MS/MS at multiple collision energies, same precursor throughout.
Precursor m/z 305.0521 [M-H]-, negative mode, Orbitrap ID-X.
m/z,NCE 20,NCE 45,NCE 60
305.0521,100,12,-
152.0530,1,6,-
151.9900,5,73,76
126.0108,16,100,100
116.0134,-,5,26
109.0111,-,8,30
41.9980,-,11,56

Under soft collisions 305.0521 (C15H14ClN2OS-) leads; under hard collisions 126.0108 (C6H5ClN-) leads.
1. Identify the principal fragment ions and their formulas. 126.0108 C6H5ClN-, 109.0111 C6H5S-, 41.9980 CNO-
2. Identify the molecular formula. C15H15ClN2OS
3. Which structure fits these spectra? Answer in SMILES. O=C(Nc1cccc(Cl)c1)N1CCC(c2ccsc2)C1
4. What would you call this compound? N-(3-chlorophenyl)-3-(thiophen-3-yl)pyrrolidine-1-carboxamide
